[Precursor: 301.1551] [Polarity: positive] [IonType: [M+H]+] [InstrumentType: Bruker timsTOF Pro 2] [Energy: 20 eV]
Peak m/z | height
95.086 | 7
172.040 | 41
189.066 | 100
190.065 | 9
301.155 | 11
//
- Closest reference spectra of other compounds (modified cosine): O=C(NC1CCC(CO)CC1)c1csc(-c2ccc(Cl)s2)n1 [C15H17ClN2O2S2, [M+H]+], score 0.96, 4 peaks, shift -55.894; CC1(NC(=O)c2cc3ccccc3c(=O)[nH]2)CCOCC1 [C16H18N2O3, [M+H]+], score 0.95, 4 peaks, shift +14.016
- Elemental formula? C17H20N2O3
- Elucidated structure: O=C(NC1CCC(CO)CC1)c1coc(-c2ccccc2)n1
- Title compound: 2-phenyl-N-[(1r,4r)-4-(hydroxymethyl)cyclohexyl]-1,3-oxazole-4-carboxamide
